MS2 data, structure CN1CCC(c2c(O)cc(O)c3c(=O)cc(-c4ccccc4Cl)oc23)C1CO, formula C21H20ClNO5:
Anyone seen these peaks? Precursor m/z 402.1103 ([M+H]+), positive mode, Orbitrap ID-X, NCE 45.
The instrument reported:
n	ProductMz	Intensity	annotation
1	44.0492	100	C2H6N+
2	341.0572	79	C19H14ClO4+
3	359.0680	75	C19H16ClO5+
4	315.0417	26	C17H12ClO4+
5	70.0646	21	C4H8N+
6	301.0262	18	C16H10ClO4+
7	289.0260	18	C15H10ClO4+
8	329.0573	10	C18H14ClO4+
9	96.0802	9	C6H10N+
10	313.0261	7	C17H10ClO4+
11	384.1000	7	C21H19ClNO4+
12	402.1107	6	C21H21ClNO5+
